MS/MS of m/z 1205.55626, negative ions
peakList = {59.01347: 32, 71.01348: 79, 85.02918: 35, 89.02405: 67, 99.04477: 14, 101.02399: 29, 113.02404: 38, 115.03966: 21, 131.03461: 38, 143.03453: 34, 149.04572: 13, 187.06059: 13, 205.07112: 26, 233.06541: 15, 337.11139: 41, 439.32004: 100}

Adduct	[M-H]-
Formula	C57H90O27
Fragments	337.11139 C13H21O10-, 89.02405 C3H5O3-, 71.01348 C3H3O2-
Smiles	CC1OC(OC2C(OC(=O)C34CCC(C)(C)CC3C3=CCC5C6(C)CC(O)C(OC7OC(CO)C(O)C(O)C7OC7OCC(O)C(O)C7O)C(C)(C(=O)O)C6CCC5(C)C3(C)CC4)OCC(O)C2O)C(O)C(O)C1OC1OCC(O)C(O)C1O
Instrument	Orbitrap ID-X
Collision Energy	NCE 45
